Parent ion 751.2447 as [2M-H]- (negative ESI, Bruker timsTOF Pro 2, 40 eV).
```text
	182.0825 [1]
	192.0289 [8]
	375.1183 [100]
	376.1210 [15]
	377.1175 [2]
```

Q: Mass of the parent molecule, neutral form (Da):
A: 376.1257
Q: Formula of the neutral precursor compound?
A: C19H21FN2O3S
Q: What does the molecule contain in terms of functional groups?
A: carboxylic acid; amide; benzene ring; piperidine; thiazole; aryl fluoride
Q: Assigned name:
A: 3-(1-{2-[(4-fluorophenyl)methyl]-1,3-thiazole-5-carbonyl}piperidin-2-yl)propanoic acid
Q: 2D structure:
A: O=C(O)CCC1CCCCN1C(=O)c1cnc(Cc2ccc(F)cc2)s1
